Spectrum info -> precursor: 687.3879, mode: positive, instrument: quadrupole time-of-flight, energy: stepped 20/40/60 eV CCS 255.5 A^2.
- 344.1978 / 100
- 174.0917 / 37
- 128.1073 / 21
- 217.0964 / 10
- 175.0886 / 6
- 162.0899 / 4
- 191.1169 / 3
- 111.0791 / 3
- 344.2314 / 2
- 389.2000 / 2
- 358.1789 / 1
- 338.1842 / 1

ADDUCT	[2M+H]+
FORMULA	C19H25N3O3
PRECURSOR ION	C38H51N6O6+
FRAGMENTS	344.1978 C19H26N3O3+, 217.0964 C12H13N2O2+, 191.1169 C11H15N2O+, 174.0917 C11H12NO+, 162.0899 C10H12NO+, 128.1073 C7H14NO+
SMILES	COc1cccc2[nH]cc(CCNC(=O)NC3CC4OCCCC34)c12
